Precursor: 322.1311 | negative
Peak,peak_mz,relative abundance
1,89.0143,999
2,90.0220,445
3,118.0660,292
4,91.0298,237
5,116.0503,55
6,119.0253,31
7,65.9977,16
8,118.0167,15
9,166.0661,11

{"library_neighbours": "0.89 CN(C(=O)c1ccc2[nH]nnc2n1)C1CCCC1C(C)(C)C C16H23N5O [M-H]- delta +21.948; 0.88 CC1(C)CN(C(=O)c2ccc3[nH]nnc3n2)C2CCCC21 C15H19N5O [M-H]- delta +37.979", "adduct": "[M-H]-", "formula": "C17H17N5O2", "fragments": "118.0660 C8H8N-; 116.0503 C8H6N-", "groups": "amide; benzene ring; pyridine", "smiles": "N1(C(=O)c2ccc3[nH]nnc3n2)CCCOC(c2ccccc2)C1", "instrument": "Bruker timsTOF Pro 2", "collision_energy": "60 eV", "ccs": "177.1"}
